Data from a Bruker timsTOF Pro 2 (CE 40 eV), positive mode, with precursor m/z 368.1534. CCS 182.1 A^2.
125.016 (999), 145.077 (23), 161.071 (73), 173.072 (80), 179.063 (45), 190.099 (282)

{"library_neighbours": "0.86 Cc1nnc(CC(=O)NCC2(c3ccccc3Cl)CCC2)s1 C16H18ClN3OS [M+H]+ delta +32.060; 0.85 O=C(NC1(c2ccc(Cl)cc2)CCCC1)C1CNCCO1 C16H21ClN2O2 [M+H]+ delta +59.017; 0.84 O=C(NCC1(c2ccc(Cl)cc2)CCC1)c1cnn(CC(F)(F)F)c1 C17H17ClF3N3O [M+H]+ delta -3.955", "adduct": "[M+H]+", "neutral_mass": "367.1451", "formula": "C21H22ClN3O", "rdbe": "12", "smiles": "Cc1cccn2c(=O)cc(CNC(c3ccc(Cl)cc3)C3CCC3)nc12"}
